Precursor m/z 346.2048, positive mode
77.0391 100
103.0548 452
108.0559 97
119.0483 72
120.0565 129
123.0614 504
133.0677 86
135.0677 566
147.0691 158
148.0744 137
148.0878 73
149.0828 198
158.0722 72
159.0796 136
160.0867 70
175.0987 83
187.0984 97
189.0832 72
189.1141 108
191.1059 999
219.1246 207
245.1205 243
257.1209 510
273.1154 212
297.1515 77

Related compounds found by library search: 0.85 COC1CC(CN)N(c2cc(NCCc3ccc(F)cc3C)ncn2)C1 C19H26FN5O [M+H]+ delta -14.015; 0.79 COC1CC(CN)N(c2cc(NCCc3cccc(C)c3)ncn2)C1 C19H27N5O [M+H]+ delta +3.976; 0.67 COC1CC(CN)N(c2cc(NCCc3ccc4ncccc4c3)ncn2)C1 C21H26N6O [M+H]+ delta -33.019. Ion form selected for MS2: [M+H]+. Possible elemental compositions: C18H24FN5O (+3.0 ppm), C14H29F2NO6 (+3.6 ppm), C18H32FNS2 (+4.4 ppm), C13H24F5N5 (+6.8 ppm), C11H29FN5O4P (+9.9 ppm); 25 CHNOPSFCl formulas within 10 ppm. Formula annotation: C18H24FN5O. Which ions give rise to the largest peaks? 257.1209 C14H14FN4+, 191.1059 C10H13N3O+, 123.0614 C8H8F+. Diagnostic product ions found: 77.0391 = phenyl. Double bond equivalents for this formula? 9. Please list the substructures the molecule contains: methoxy, primary amine, benzene ring, pyrrolidine, pyrimidine, aryl fluoride. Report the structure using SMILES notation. COC1CC(CN)N(c2cc(NCCc3cccc(F)c3)ncn2)C1. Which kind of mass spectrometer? Bruker timsTOF Pro 2. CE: 60 eV. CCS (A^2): 179.4.
